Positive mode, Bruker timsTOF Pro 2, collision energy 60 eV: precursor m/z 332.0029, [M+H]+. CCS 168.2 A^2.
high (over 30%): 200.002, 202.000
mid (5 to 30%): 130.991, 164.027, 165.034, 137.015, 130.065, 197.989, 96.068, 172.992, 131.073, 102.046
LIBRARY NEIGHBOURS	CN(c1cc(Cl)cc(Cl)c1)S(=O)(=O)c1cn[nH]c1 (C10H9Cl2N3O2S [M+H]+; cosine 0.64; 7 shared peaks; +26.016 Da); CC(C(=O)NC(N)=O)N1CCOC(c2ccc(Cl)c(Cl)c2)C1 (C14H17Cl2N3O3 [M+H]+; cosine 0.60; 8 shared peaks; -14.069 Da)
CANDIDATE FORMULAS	C9H14ClNO6S2 (+1.6 ppm), C12H11Cl2N3O2S (+2.2 ppm), C12H6N5O3PS (+8.2 ppm), C15H3F2NO6 (+8.4 ppm); 90 CHNOPSFCl formulas within 10 ppm
FORMULA	C12H11Cl2N3O2S
PRECURSOR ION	C12H12Cl2N3O2S+
RDBE	8
SMILES	O=S(=O)(c1c[nH]cn1)N1CCc2cc(Cl)cc(Cl)c2C1
